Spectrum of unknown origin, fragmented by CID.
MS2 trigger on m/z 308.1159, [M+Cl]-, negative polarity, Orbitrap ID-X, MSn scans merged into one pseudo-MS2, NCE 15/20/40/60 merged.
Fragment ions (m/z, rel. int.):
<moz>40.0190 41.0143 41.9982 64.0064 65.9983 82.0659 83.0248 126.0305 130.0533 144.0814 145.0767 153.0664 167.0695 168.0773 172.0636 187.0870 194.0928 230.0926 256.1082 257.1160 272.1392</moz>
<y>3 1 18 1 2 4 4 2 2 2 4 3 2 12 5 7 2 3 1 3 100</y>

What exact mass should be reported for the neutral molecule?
273.1477
Can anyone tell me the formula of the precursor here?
C15H19ClN3O2-
Determine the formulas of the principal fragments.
272.1392 C15H18N3O2-, 257.1160 C14H15N3O2-, 168.0773 C7H10N3O2-, 153.0664 C7H9N2O2-, 83.0248 C3H3N2O-, 41.9982 CNO-
Ion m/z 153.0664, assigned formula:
C7H9N2O2-
Which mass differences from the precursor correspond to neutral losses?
ClH (hydrogen chloride) to 272.1392
Key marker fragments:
41.9982 = cyanate
Formula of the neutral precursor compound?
C15H19N3O2
Total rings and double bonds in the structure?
8
Identify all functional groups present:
benzene ring; pyrimidine
Putative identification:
Mavacamten
Structure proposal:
CC(Nc1cc(=O)n(C(C)C)c(=O)[nH]1)c1ccccc1
